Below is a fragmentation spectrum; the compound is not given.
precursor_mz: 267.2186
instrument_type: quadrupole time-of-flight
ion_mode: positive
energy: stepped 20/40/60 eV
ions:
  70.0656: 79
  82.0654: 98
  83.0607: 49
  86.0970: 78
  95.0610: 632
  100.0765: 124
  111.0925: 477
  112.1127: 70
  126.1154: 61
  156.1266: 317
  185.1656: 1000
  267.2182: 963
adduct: [M+H]+
fragments: 185.1656 C10H21N2O+, 156.1266 C8H16N2O+, 111.0925 C6H11N2+, 100.0765 C5H10NO+, 95.0610 C5H7N2+
formula: C14H26N4O
smiles: CCC1CN(Cc2nccn2C)CCN1CC(C)O
